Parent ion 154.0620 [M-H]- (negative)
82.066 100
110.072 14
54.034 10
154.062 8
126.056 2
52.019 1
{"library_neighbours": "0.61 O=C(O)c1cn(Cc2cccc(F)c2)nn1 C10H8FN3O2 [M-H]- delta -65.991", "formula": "C6H9N3O2", "neutral_losses": "CO2 (carbon dioxide) to 110.072", "smiles": "OC(=O)c1c(C)nnn1CC", "instrument": "Orbitrap ID-X", "collision_energy": "NCE 15"}
